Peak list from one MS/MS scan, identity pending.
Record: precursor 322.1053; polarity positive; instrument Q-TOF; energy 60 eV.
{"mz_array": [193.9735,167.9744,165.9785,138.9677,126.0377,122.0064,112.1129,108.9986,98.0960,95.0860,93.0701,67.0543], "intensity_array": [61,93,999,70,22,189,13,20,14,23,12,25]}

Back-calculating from [M+H]+, 322.1053 - 1.0073 yields a neutral mass of 321.0980 Da.
Formula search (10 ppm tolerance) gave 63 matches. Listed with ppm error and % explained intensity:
C9H16ClF4N5O +0.2 ppm, 89%
C15H19N3OS2 +3.3 ppm, 94%
C12H15ClF3N5 +3.8 ppm, 89%
The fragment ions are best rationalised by C15H19N3OS2 (delta +3.3 ppm, RDBE 8).
Observed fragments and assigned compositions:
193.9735 C8H4NOS2+, loss of C7H16N2
165.9785 C7H4NS2+, loss of C8H16N2O
Possible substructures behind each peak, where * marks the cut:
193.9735 *C(=O)c1cnc(-c2cccs2)s1
165.9785 *c1cnc(-c2cccs2)s1
Annotated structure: 1-{3-methyl-1-[2-(thiophen-2-yl)-1,3-thiazole-5-carbonyl]piperidin-2-yl}methanamine (C15H19N3OS2), CC1CCCN(C(=O)c2cnc(-c3cccs3)s2)C1CN
